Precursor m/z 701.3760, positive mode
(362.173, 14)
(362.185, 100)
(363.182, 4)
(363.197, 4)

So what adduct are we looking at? [2M+Na]+. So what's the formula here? C20H25N3O2. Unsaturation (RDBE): 10. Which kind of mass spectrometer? Bruker timsTOF Pro 2. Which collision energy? 20/40/60 eV combined.
